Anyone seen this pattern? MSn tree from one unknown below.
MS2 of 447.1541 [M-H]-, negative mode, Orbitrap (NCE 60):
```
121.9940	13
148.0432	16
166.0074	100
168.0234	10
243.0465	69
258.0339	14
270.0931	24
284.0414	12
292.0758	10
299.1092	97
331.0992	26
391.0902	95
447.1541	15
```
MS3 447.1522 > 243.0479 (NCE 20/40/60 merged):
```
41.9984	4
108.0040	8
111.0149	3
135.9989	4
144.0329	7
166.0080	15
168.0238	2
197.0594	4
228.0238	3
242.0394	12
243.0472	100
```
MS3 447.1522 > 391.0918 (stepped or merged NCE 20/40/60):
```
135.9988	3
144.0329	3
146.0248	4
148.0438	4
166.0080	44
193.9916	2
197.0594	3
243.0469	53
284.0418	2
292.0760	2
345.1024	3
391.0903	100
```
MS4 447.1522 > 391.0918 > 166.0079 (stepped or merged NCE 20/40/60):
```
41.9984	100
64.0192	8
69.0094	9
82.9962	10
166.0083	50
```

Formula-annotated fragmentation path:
C21H27N4O3S2- -(C4H8)-> C17H19N4O3S2- -(C11H15NO2S)-> C6H4N3OS-
1. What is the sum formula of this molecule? C21H28N4O3S2
2. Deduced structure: CC(C)(C)n1nc2c(c1NC(=O)c1ccc(S(=O)(=O)N3CCCCC3)cc1)CSC2
